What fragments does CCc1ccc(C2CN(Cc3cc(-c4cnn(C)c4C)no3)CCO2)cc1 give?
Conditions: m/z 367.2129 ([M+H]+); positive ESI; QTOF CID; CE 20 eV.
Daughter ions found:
over 30% | 204.139 [C13H18NO+], 219.125 [C11H15N4O+], 367.214 [C21H27N4O2+]
5 to 30% | 176.084 [C9H10N3O+], 191.131 [C10H15N4+], 256.135 [C16H18NO2+], 266.166, 322.180
up to 5% | 124.088, 202.124 [C13H16NO+], 228.140, 339.218 [C20H27N4O+]
CCS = 203.8
